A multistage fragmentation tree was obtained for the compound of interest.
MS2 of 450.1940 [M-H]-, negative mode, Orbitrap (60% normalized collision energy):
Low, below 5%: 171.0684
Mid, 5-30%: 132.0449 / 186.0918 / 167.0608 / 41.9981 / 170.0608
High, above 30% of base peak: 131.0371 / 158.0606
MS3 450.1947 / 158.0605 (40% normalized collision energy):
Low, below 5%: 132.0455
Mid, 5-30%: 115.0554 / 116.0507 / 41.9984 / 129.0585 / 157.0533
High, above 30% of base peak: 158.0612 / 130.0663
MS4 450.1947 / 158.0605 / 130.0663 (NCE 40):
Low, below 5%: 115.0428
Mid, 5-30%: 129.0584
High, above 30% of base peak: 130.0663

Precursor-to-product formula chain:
C27H24N5O2-, minus C17H16N4O gives C10H8NO-, minus CO gives C9H8N-
Empirical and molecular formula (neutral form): C27H25N5O2. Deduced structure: C1(C2C(=O)Nc3ccccc32)CCN(C(=O)c2ccc3c(C)nn(-c4ccccc4)c3n2)CC1.
